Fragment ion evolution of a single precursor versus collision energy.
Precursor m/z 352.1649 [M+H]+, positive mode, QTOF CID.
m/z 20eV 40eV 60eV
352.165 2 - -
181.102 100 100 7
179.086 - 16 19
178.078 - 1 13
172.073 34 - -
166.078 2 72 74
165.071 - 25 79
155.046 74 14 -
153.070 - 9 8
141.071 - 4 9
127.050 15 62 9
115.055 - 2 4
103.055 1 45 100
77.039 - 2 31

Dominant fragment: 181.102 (C14H13+) at low energy, 103.055 (C8H7+) at high energy.
{"formula": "C20H21N3O3", "smiles": "c1ccccc1CC(NC(=O)CN1C(=O)CCNC1=O)c1ccccc1", "name": "2-(2,6-dioxo-1,3-diazinan-1-yl)-N-(1,2-diphenylethyl)acetamide"}
